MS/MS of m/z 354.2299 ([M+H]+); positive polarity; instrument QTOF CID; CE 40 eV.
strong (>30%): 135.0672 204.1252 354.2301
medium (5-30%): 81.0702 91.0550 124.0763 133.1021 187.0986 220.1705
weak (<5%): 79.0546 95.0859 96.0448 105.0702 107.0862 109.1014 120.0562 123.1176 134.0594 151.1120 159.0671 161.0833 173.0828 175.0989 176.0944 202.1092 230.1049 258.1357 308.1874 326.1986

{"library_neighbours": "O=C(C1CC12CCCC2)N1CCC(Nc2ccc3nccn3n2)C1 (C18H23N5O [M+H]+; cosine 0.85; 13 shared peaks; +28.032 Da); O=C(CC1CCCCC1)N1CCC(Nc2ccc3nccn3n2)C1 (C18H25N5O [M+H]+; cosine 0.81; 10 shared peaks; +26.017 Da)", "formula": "C20H27N5O", "fragments": "204.1252 C10H14N5+; 135.0672 C6H7N4+; 91.0550 C7H7+", "groups": "amide, pyrrolidine, imidazole", "smiles": "O=C(C1CC1C1CCCCC1)N1CCC(Nc2ccc3nccn3n2)C1", "name": "1-(2-cyclohexylcyclopropanecarbonyl)-N-{imidazo[1,2-b]pyridazin-6-yl}pyrrolidin-3-amine"}
